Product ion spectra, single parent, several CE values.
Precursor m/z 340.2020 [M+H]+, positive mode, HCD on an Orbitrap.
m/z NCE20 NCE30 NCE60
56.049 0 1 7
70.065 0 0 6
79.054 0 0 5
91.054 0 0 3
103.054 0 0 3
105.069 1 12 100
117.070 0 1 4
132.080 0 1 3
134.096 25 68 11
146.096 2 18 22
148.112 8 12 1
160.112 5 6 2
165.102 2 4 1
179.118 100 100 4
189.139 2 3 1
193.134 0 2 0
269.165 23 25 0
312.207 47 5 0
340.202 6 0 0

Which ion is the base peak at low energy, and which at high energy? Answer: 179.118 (C10H15N2O+) and 105.069 (C8H9+), respectively.
FRAGMENTS	312.207 C19H26N3O+; 269.165 C17H21N2O+; 179.118 C10H15N2O+; 148.112 C10H14N+; 146.096 C10H12N+; 134.096 C9H12N+; 105.069 C8H9+
FORMULA	C20H25N3O2
SMILES	O=C1NCCCN(Cc2noc3c2CCCC3)C1Cc1ccccc1
